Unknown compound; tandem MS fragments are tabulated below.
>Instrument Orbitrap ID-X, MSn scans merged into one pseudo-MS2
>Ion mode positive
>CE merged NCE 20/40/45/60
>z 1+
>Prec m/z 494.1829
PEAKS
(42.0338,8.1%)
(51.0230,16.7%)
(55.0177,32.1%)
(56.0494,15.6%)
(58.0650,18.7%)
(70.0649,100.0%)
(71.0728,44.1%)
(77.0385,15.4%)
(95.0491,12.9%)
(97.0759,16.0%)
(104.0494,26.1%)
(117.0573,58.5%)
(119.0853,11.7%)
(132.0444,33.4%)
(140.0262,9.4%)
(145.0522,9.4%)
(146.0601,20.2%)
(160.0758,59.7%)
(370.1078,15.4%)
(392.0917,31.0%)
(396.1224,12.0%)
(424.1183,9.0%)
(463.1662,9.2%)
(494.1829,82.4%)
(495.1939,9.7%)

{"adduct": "[M]+", "formula": "C25H27ClN6O3", "smiles": "C=CC(=O)Nc1cccc(Oc2nc(Nc3ccc(N4CCN(C)CC4)cc3OC)ncc2Cl)c1"}
